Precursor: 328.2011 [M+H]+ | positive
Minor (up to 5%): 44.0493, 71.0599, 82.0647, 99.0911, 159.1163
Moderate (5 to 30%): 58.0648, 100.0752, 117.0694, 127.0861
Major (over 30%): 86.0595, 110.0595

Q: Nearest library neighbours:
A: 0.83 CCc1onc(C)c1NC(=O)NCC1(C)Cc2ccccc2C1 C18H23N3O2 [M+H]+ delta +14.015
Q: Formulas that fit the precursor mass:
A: C16H29ClF3N (-0.7 ppm), C12H22FN9O (+2.1 ppm), C19H25N3O2 (-2.6 ppm), C10H27FN7O2P (-2.9 ppm); 14 CHNOPSFCl formulas within 5 ppm
Q: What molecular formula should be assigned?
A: C19H25N3O2
Q: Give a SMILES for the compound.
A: CCc1onc(C)c1NC(=O)NCC1CCc2ccccc2CC1
Q: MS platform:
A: Orbitrap ID-X
Q: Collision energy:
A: NCE 30
